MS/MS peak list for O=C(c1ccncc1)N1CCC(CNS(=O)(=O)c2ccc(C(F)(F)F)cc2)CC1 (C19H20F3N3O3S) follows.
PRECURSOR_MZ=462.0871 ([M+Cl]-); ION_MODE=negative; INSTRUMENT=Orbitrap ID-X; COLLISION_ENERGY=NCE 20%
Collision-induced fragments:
Abundant, 30-100%:
426.1089 [C19H19F3N3O3S-]
Less abundant, 5-30%:
378.1235 377.1200 [C18H20FN3O3S-]
